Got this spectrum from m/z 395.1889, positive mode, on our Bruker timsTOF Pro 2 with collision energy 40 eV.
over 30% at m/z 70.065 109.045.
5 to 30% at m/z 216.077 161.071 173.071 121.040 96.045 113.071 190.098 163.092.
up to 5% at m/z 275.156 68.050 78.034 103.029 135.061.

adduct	[M+H]+
formula	C22H23FN4O2
name	3-[(5-cyanopyridin-2-yl)oxy]-N-{[1-(2-fluorophenyl)cyclobutyl]methyl}pyrrolidine-1-carboxamide
smiles	N#Cc1ccc(OC2CCN(C(=O)NCC3(c4ccccc4F)CCC3)C2)nc1
